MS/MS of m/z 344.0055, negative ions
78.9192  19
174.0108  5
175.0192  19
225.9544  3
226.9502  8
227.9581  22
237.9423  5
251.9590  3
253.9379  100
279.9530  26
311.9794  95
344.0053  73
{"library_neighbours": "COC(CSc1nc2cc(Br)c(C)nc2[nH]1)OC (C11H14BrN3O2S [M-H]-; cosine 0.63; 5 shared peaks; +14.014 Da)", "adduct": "[M-H]-", "formula": "C12H13BrFN3O3", "fragments": "311.9794 C11H8BrFN3O2-, 279.9530 C10H4BrFN3O-, 253.9379 C8H2BrFN3O-", "smiles": "COCC(OC)C(=O)Nc1nc2cc(Br)c(F)cc2[nH]1", "instrument": "Bruker timsTOF Pro 2", "collision_energy": "20/40/60 eV combined", "ccs": "170.0"}
